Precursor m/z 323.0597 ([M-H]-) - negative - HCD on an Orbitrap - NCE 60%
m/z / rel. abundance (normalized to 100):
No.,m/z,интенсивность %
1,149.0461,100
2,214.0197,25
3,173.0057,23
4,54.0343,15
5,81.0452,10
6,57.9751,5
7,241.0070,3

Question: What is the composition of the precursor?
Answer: C16H11N4O2S-
Question: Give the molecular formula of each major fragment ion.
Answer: 241.0070 C12H5N2O2S-; 214.0197 C11H6N2OS-; 81.0452 C4H5N2-
Question: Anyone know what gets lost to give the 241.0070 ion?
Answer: C4H6N2
Question: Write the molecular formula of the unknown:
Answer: C16H12N4O2S
Question: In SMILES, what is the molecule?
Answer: Cn1nccc1C(=O)Nc1nc(-c2cc3ccccc3o2)cs1
